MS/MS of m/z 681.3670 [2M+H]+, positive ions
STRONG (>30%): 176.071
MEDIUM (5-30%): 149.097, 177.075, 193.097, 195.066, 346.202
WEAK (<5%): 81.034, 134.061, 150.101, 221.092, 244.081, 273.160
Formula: C20H24N2O3
What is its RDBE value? 10
Elucidated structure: o1cccc1C1CC(C)CCN1C(=O)c1ccc(CNC(C)=O)cc1
MS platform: Bruker timsTOF Pro 2
CE: 60 eV
Collision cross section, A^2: 261.9
